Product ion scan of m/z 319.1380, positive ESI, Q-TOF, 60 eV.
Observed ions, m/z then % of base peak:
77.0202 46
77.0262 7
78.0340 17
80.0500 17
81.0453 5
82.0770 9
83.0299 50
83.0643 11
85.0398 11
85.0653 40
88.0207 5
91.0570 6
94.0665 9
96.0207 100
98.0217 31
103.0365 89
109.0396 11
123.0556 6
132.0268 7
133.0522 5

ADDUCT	[M+H]+
FORMULA	C13H17F3N4O2
SMILES	O=C(NC(C1CC1)C(F)(F)F)c1cn(C2CCOCC2)nn1
